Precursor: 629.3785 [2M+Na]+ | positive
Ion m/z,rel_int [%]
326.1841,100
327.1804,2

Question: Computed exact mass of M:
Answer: 303.1947
Question: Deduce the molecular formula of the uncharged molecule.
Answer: C17H25N3O2
Question: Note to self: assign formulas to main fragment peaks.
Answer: 326.1841 C17H25N3NaO2+
Question: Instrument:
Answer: Bruker timsTOF Pro 2
Question: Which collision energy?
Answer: 20 eV
Question: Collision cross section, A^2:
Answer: 261.2
